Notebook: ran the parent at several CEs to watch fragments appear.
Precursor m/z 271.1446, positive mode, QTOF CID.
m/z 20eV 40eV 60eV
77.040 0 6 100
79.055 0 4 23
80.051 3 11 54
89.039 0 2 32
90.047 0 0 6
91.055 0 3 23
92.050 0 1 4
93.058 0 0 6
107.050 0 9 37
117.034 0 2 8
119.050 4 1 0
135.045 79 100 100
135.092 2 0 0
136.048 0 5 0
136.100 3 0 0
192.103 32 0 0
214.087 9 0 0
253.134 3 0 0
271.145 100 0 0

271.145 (C16H19N2O2+) dominates at low energy and 135.045 (C8H7O2+) at high energy.
1. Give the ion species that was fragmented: [M+H]+
2. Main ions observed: 192.103 C11H14NO2+, 135.045 C8H7O2+, 107.050 C7H7O+, 91.055 C7H7+, 89.039 C7H5+, 80.051 C5H6N+, 79.055 C6H7+, 77.040 C6H5+
3. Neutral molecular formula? C16H18N2O2
4. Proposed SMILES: CCN(Cc1ccncc1)Cc1cccc(C(=O)O)c1
